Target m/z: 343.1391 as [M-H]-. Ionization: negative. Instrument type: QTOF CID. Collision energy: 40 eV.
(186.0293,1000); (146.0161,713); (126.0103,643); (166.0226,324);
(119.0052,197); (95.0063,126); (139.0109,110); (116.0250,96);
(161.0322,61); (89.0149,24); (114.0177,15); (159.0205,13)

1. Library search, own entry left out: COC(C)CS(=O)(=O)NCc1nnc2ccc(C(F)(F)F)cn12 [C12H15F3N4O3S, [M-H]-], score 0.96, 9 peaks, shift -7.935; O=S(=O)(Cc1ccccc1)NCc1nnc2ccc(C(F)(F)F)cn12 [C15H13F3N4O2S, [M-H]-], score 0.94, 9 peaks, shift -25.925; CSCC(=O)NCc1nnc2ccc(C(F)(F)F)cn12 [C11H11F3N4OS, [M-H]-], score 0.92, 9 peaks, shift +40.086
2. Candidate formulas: C15H19F3N4O2 (+1.1 ppm), C8H16F4N10O (+5.5 ppm), C17H22F2O5 (+8.3 ppm), C11H26Cl2N6O2 (-8.9 ppm), C18H16N8 (-9.9 ppm); 65 CHNOPSFCl formulas within 10 ppm
3. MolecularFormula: C15H19F3N4O2
4. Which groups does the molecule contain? amide; methoxy; pyridine; trifluoromethyl
5. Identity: 2-methoxy-3-methyl-N-{[6-(trifluoromethyl)-[1,2,4]triazolo[4,3-a]pyridin-3-yl]methyl}pentanamide
6. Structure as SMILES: CCC(C)C(OC)C(=O)NCc1nnc2ccc(C(F)(F)F)cn12
